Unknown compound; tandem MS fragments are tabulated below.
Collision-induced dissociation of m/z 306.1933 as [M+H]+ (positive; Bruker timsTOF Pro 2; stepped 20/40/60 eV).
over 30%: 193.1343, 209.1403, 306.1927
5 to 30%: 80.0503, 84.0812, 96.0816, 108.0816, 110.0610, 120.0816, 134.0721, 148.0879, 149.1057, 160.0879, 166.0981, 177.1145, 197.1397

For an [M+H]+ ion, the uncharged species has mass 306.1933 - 1.0073 = 305.1860 Da.
Entry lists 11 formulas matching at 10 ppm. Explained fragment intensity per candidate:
C15H23N5O2 +2.8 ppm, 100%
C15H31NOS2 +4.3 ppm, 41%
C14H27NO6 +7.2 ppm, 48%
C10H21F2N9 -9.1 ppm, 73%
C15H23N5O2 accounts for m/z 110.0610 as C6H8NO+, something the runner-up C10H21F2N9 cannot do.
Formula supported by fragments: C15H23N5O2, +2.8 ppm, RDBE 7.
Assigned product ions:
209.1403 C10H17N4O+, loss of C5H7NO
193.1343 C11H17N2O+, loss of C4H7N3O
148.0879 C8H10N3+, loss of C7H14N2O2
110.0610 C6H8NO+, loss of C9H16N4O
84.0812 C5H10N+, loss of C10H14N4O2; tetrahydropyridinium (piperidine type)
Bond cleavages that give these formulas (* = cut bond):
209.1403 *CN1CCCCC1c1nc(COC)n[nH]1
193.1343 *C1CCCCN1Cc1nc(C)c(C)o1
110.0610 *Cc1nc(C)c(C)o1
84.0812 *C1CCCCN1*
Identified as COCc1n[nH]c(C2CCCCN2Cc2nc(C)c(C)o2)n1 (molecular formula C15H23N5O2).
